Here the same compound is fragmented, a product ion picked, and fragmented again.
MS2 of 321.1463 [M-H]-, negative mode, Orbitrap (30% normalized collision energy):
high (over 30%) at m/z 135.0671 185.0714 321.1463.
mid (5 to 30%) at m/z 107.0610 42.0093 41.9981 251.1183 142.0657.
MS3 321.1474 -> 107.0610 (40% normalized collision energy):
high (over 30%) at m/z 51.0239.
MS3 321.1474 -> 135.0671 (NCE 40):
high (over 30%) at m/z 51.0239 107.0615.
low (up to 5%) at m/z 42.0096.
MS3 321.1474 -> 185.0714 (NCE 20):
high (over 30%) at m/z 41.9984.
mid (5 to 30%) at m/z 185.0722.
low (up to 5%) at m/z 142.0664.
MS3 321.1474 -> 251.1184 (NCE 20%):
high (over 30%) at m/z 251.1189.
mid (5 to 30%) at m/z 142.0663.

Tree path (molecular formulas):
C17H17N6O- -(C11H10N2O)-> C6H7N4-
C17H17N6O- -(C6H8N4)-> C11H9N2O-
C17H17N6O- -(CH2N4)-> C16H15N2O-
{"formula": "C17H18N6O", "smiles": "Cc1ccnc2ccc(C(=O)NC3(c4nn[nH]n4)CCCC3)cc12"}
